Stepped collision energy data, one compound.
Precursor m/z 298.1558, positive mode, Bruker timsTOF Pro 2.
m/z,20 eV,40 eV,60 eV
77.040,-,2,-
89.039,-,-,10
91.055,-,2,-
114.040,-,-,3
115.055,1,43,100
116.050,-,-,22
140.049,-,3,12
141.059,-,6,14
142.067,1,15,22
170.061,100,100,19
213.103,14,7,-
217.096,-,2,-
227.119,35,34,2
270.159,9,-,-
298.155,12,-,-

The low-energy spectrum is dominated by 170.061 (C11H8NO+), the high-energy spectrum by 115.055 (C9H7+).
ADDUCT	[M+H]+
FORMULA	C17H19N3O2
NAME	1-[4-(2,4-dimethyl-3-oxopiperazine-1-carbonyl)phenyl]cyclopropane-1-carbonitrile
SMILES	c1cc(C(=O)N2CCN(C)C(=O)C2C)ccc1C1(C#N)CC1
